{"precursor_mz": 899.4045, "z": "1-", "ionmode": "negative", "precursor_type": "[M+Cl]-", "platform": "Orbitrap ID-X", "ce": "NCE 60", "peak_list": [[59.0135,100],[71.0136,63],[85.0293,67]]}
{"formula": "C41H68O19", "fragments": "85.0293 C4H5O2-, 71.0136 C3H3O2-, 59.0135 C2H3O2-", "diagnostic_ions": "59.0135 = acetate or sugar cross-ring ion", "rdbe": "8", "smiles": "O1C(C)C(OC(C)=O)C(O)C(O)C1OC1C(C)OC(OC2C(C)OC(OC3C(C)OC(OCC(C)=CCCC(C)=CCCC(C)(O)C=C)C(O)C3O)C(O)C2O)C(O)C1O"}
